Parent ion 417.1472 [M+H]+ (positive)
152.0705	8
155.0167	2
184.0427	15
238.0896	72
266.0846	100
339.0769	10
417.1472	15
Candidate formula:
C21H24N2O5S
Can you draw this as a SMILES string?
c12cc(NC(=O)C3CCN(S(=O)(=O)c4ccc(C)cc4)CC3)ccc1OCCO2
Instrument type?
Orbitrap ID-X
CE:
NCE 20
